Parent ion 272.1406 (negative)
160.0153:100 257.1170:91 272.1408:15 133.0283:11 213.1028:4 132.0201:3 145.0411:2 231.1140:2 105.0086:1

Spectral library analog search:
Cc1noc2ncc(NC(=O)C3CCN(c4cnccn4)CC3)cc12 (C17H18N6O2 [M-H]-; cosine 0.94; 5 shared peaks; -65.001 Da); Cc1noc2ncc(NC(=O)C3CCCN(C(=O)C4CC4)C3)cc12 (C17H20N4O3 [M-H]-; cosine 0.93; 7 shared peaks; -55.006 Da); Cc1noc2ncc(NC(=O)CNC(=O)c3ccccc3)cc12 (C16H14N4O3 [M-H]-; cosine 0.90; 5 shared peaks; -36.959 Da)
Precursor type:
[M-H]-
What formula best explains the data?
C15H19N3O2
Proposed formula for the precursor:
C15H18N3O2-
Note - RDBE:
8
Proposed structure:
Cc1noc2ncc(NC(=O)CCC3CCCC3)cc12
Which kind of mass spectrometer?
Bruker timsTOF Pro 2
Energy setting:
20/40/60 eV combined
Collision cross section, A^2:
180.6
